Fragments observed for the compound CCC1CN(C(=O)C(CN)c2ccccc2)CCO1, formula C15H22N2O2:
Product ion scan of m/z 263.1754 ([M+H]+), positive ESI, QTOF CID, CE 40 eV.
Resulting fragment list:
74.0610 10
91.0553 63
98.0970 9
103.0549 9
105.0706 7
116.1078 100
120.0814 13
218.1549 10
